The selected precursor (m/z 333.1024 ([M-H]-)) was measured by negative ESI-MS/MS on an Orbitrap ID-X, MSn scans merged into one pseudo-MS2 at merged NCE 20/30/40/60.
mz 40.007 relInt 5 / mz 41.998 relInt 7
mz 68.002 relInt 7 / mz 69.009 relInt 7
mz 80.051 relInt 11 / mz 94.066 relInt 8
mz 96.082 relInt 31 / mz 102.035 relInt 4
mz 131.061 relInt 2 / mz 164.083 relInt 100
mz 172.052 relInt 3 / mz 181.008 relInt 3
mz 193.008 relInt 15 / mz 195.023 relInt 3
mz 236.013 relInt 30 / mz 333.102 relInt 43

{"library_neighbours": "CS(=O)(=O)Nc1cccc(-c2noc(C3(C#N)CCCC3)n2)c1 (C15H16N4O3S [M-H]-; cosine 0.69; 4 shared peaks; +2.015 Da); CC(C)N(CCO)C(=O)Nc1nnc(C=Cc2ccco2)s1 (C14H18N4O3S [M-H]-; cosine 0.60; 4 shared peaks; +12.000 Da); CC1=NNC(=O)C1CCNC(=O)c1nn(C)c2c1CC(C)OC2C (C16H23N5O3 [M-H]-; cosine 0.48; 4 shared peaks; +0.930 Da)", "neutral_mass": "334.1100", "candidate_formulas": "C15H18N4O3S (-0.9 ppm), C13H20FN2O5P (+0.9 ppm), C10H19ClN8OS (+1.7 ppm), C10H21F3N4OS2 (-3.6 ppm); 38 CHNOPSFCl formulas within 5 ppm", "formula": "C15H18N4O3S", "fragments": "236.013 C9H6N3O3S-, 164.083 C8H10N3O-, 96.082 C6H10N-", "rdbe": "9", "smiles": "O=S(N)(=O)c1cccc(Cc2noc(C(C#N)(CC)CC)n2)c1"}
